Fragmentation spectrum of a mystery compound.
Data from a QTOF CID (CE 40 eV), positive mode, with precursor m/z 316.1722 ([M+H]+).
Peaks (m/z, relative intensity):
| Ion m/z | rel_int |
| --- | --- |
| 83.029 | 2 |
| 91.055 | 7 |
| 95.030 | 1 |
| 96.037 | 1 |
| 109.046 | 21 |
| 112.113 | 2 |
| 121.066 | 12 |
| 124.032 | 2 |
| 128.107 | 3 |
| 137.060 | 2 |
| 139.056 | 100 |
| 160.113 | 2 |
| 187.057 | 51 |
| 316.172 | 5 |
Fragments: 187.057 C9H9F2O2+
Formula: C16H23F2NO3
Rdbe: 5
Smiles: COc1ccc(OC(F)F)c(CN2CCCC(C)(CO)C2)c1
